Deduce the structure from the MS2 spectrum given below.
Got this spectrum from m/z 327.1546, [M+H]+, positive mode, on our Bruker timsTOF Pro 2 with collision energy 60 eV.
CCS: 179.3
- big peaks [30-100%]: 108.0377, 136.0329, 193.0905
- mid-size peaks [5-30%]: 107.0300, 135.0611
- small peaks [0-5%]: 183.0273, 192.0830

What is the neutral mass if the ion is [M+H]+? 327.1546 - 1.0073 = 326.1473 Da.
44 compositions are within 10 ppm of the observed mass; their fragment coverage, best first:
C16H23FN2O2S +2.7 ppm, 100%
C13H21F3N2O4 +6.1 ppm, 100%
C13H19FN6O3 -9.0 ppm, 100%
C13H24F2N2O3S -0.8 ppm, 99%
C11H18F4N6O -1.5 ppm, 99%
Fragment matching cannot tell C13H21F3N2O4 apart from C16H23FN2O2S; the correct formula is C16H23FN2O2S (+2.7 ppm, RDBE 6).
Fragment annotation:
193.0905 C11H12FNO+, loss of C5H12NOS
192.0830 C11H11FNO+, loss of C5H13NOS
136.0329 C8H5FO+, loss of C8H19N2OS
108.0377 C7H5F+, loss of C9H19N2O2S
107.0300 C7H4F+, loss of C9H20N2O2S
Hence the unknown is CSCc1cc(C(=O)N(C)CCN2CCOCC2)ccc1F, corresponding to C16H23FN2O2S.
